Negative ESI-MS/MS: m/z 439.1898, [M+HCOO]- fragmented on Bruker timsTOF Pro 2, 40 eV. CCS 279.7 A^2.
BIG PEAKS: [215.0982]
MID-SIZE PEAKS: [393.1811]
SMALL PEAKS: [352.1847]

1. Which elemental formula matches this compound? C21H23FN6O
2. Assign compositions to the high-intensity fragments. 393.1811 C21H22FN6O-; 215.0982 C13H12FN2-
3. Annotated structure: Cc1nnc2n1CC(NC(=O)c1nn(-c3cccc(F)c3)c3c1CCCC3)CC2
